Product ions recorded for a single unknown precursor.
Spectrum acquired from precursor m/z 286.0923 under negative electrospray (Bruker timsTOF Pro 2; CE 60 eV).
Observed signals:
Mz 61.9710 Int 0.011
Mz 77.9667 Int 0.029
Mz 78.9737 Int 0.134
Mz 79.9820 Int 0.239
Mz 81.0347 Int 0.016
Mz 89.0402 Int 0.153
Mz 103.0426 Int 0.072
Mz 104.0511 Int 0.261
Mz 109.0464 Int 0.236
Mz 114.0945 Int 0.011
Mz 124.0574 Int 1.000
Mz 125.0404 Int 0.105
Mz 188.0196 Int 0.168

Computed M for [M-H]-: 286.0923 + 1.0073 = 287.0996
Candidates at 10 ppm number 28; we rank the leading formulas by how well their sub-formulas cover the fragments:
C13H18FNO3S +1.5 ppm, 100%
C16H17NO2S +5.5 ppm, 90%
C13H16ClF2N3 -1.8 ppm, 88%
C13H21NO2S2 -6.3 ppm, 86%
Result: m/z 109.0464 explained (C7H6F-, C13H18FNO3S); not explained (C16H17NO2S).
Most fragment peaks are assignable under C13H18FNO3S, so it is kept (+1.5 ppm, RDBE 5).
Peak-by-peak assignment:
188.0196 C7H7FNO2S-, loss of C6H10O
109.0464 C7H6F-, loss of C6H11NO3S
89.0402 C7H5-, loss of C6H12FNO3S
79.9820 H2NO2S-, loss of C13H15FO
78.9737 HNO2S-, loss of C13H16FO
Fragment-to-structure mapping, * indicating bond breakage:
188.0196 *NS(=O)(=O)c1cc(C)cc(F)c1
109.0464 *c1cc(C)cc(F)c1
89.0402 *c1cc(*)cc(C)c1
79.9820 *NS(*)(=O)=O
Taken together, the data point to 3-fluoro-N-[(2-hydroxycyclopentyl)methyl]-5-methylbenzene-1-sulfonamide (C13H18FNO3S; Cc1cc(F)cc(S(=O)(=O)NCC2CCCC2O)c1).
